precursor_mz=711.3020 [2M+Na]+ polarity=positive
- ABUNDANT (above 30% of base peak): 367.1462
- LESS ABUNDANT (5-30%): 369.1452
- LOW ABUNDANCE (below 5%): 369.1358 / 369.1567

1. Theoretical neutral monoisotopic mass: 344.1558
2. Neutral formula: C19H24N2O2S
3. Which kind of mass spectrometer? Bruker timsTOF Pro 2
4. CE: 40 eV
5. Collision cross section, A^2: 242.7
